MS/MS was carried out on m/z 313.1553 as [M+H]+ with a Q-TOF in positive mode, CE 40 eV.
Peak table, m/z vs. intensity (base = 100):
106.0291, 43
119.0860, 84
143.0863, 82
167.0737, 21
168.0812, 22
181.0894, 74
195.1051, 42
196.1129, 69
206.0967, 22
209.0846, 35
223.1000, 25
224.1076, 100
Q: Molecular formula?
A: C18H20N2O3
Q: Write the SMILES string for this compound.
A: COC(=O)c1cc(C(=O)NCC(C)c2cccc(C)c2)ccn1
Q: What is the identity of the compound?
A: methyl 4-{[2-(3-methylphenyl)propyl]carbamoyl}pyridine-2-carboxylate
